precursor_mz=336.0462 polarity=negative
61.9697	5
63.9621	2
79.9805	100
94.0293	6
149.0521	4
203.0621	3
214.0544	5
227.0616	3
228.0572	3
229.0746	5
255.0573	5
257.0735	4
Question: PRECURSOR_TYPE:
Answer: [M-H]-
Question: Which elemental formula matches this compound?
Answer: C14H12FN3O4S
Question: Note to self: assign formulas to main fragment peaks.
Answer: 257.0735 C14H10FN2O2-; 255.0573 C14H8FN2O2-; 149.0521 C8H6FN2-; 79.9805 H2NO2S-; 61.9697 NOS-
Question: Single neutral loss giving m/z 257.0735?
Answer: HNO2S
Question: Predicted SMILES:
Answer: Cc1cc(-c2noc(-c3cc(S(N)(=O)=O)c(C)o3)n2)ccc1F
Question: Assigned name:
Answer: 5-[3-(4-fluoro-3-methylphenyl)-1,2,4-oxadiazol-5-yl]-2-methylfuran-3-sulfonamide
Question: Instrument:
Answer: Bruker timsTOF Pro 2
Question: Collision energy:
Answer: 40 eV
Question: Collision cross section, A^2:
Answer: 184.2
